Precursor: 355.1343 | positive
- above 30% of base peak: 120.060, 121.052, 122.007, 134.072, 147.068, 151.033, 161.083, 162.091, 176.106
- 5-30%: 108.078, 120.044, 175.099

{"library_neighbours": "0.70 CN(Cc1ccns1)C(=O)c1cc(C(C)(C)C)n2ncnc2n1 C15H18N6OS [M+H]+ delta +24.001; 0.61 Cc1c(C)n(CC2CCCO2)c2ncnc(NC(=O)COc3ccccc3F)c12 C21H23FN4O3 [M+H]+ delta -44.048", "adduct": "[M+H]+", "candidate_formulas": "C12H22N2O10 (-1.2 ppm), C17H18N6OS (+2.1 ppm), C14H16F2N6O3 (+5.2 ppm); 87 CHNOPSFCl formulas within 10 ppm", "formula": "C17H18N6OS", "fragments": "175.099 C9H11N4+; 161.083 C8H9N4+; 151.033 C7H7N2S+; 122.007 C6H4NS+; 121.052 C5H5N4+", "rdbe": "12", "name": "7-tert-butyl-N-[(4-cyanothiophen-2-yl)methyl]-N-methyl-[1,2,4]triazolo[1,5-a]pyrimidine-5-carboxamide", "smiles": "CN(Cc1cc(C#N)cs1)C(=O)c1cc(C(C)(C)C)n2ncnc2n1", "instrument": "Bruker timsTOF Pro 2", "collision_energy": "60 eV", "ccs": "183.9"}
